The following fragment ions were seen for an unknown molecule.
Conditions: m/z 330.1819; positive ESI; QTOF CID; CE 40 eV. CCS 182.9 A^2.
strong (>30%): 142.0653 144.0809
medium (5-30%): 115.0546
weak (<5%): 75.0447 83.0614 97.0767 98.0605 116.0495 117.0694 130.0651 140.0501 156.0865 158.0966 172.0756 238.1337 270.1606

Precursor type [M+H]+; M(neutral) = 330.1819 - 1.0073 = 329.1746 Da.
Of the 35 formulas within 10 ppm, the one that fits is C18H23N3O3 (+2.1 ppm, RDBE 9).
Breaking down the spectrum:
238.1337 C15H16N3+, loss of C3H8O3
144.0809 C10H10N+, loss of C8H14N2O3
142.0653 C10H8N+, loss of C8H16N2O3
130.0651 C9H8N+, loss of C9H16N2O3
75.0447 C3H7O2+, loss of C15H17N3O
Fragment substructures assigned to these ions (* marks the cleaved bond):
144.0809 *Cc1cnc2ccccc2c1
142.0653 *Cc1cnc2ccccc2c1
130.0651 *c1cnc2ccccc2c1
75.0447 *C(OC)OC
Formula C18H23N3O3 - structure COC(OC)C(=O)N1CCN(Cc2cnc3ccccc3c2)CC1.
